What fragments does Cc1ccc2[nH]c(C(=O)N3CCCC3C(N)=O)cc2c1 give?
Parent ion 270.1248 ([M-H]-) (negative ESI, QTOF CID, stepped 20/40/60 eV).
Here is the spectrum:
270.1255 | 100% [C15H16N3O2-]
252.1150 | 47% [C15H14N3O-]
227.1196 | 28% [C14H15N2O-]
225.1036 | 9% [C14H13N2O-]
225.0669 | 2% [C13H9N2O2-]
224.0833 | 4% [C13H10N3O-]
210.0802 | 3% [C13H10N2O-]
199.0877 | 3% [C12H11N2O-]
173.0719 | 57% [C10H9N2O-]
158.0607 | 2% [C10H8NO-]
155.0615 | 72% [C10H7N2-]
154.0533 | 7% [C10H6N2-]
130.0662 | 43% [C9H8N-]
129.0586 | 14% [C9H7N-]
Ion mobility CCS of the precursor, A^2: 165.3
